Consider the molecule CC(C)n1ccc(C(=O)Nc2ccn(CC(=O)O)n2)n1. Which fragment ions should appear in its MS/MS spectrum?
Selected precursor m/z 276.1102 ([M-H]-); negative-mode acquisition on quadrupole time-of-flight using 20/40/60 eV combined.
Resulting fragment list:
dominant (above 30% of base peak): m/z 152.0826 [C7H10N3O-]
intermediate (5-30%): m/z 276.1103 [C12H14N5O3-]	232.1206 [C11H14N5O-]	190.0736 [C8H8N5O-]
minor (below 5%): m/z 109.0773 [C6H9N2-]
Collision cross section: 179.5
